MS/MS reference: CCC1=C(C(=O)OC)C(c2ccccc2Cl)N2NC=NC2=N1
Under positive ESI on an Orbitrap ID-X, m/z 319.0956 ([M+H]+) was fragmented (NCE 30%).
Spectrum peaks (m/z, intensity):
S [above 30% of base peak]: 203.0257 [C12H8ClO+], 251.0927 [C14H11N4O+], 287.0695 [C14H12ClN4O+], 319.0953 [C15H16ClN4O2+]. M [5-30%]: 85.0507 [C2H5N4+], 111.0300, 156.0932 [C12H12+], 175.0309 [C11H8Cl+], 180.9841, 252.1005 [C14H12N4O+], 259.0745 [C13H12ClN4+]. W [below 5%]: 175.0613 [C8H7N4O+], 176.0387 [C11H9Cl+], 272.0459 [C15H11ClNO2+].
